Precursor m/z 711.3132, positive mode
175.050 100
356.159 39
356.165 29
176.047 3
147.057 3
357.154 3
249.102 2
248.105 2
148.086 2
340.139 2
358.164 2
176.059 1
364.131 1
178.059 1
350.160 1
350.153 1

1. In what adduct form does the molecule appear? [2M+H]+
2. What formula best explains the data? C19H21N3O4
3. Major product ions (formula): 356.159 C19H22N3O4+; 176.047 C8H6N3O2+; 175.050 C9H7N2O2+
4. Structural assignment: O=c1[nH]c2cc(C(=O)NCC(O)COc3cccc(C)c3)ccc2n1C
5. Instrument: Bruker timsTOF Pro 2
6. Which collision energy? 20/40/60 eV combined
7. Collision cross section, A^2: 255.2
